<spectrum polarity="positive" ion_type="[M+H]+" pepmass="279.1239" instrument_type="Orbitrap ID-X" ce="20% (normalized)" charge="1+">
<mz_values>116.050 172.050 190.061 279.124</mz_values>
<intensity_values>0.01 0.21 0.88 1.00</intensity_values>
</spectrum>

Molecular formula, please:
C16H14N4O
What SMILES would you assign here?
O=C(NCc1ccccc1)c1cc(-c2ccncc2)n[nH]1
